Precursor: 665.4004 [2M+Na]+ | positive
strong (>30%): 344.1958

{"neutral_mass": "321.2052", "formula": "C17H27N3O3", "rdbe": "6", "instrument": "Bruker timsTOF Pro 2", "collision_energy": "20 eV", "ccs": "244.8"}
